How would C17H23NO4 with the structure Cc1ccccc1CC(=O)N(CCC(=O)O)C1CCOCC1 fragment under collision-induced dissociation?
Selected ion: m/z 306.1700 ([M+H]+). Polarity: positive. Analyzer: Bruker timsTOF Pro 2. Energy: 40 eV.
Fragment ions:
67.0544 4 C5H7+
70.0656 9 C4H8N+
77.0386 4 C6H5+
79.0545 5 C6H7+
84.0447 10 C4H6NO+
85.0651 4 C5H9O+
90.0551 4 C3H8NO2+
102.0555 10 C4H8NO2+
103.0546 4 C8H7+
105.0702 100 C8H9+
114.0918 15 C6H12NO+
174.1130 11 C8H16NO3+
CCS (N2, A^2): 168.5
